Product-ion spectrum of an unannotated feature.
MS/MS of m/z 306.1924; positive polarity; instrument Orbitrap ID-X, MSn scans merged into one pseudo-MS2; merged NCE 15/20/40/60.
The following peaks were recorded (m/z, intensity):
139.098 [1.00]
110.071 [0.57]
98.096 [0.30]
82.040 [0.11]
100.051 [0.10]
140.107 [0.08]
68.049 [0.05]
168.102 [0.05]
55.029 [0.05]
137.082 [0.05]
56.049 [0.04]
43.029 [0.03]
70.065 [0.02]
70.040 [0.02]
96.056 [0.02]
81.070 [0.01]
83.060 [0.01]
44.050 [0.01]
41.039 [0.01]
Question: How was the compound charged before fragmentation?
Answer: [M+H]+
Question: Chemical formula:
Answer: C15H23N5O2
Question: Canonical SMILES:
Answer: CC(=O)NC1(C(=O)N2CCC(c3ncn[nH]3)C2)CCCCC1
